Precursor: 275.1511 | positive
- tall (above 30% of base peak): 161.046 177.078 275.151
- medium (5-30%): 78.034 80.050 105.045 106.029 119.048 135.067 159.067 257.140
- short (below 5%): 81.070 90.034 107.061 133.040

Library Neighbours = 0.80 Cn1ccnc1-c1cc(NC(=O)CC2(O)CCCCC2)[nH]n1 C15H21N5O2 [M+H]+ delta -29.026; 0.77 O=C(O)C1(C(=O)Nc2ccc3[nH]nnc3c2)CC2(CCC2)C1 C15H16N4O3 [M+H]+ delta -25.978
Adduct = [M+H]+
Formula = C14H18N4O2
Fragments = 177.078 C8H9N4O+; 161.046 C7H5N4O+; 135.067 C6H7N4+
Rdbe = 8
Smiles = O=C(CC1(O)CCCCC1)Nc1ccc2[nH]nnc2c1
Instrument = Bruker timsTOF Pro 2
Collision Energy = stepped 20/40/60 eV
Ccs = 171.1
